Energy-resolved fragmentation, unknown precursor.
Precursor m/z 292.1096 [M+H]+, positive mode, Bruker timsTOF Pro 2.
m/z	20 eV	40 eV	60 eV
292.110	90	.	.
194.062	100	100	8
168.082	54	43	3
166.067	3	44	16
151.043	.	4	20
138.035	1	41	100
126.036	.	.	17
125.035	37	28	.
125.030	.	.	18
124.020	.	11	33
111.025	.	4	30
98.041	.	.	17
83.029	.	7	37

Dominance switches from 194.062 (C10H9FNO2+) to 138.035 (C7H5FNO+) across the collision energy range.
Question: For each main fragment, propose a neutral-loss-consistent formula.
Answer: 194.062 C10H9FNO2+, 168.082 C9H11FNO+, 166.067 C9H9FNO+, 151.043 C8H6FNO+, 138.035 C7H5FNO+, 126.036 C6H5FNO+, 124.020 C6H3FNO+, 111.025 C6H4FO+
Question: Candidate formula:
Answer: C14H14FN3O3
Question: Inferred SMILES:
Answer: Cc1nnc(CC(=O)N2CC(C)Oc3c(F)cccc32)o1
